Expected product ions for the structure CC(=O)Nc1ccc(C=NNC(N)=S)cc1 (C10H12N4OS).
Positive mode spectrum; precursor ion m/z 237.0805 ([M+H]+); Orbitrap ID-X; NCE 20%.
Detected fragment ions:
119.0607   5 = C7H7N2+
120.0684   31 = C7H8N2+
161.0712   100 = C9H9N2O+
162.0791   67 = C9H10N2O+
163.0870   30 = C9H11N2O+
220.0545   87 = C10H10N3OS+
237.0811   10 = C10H13N4OS+
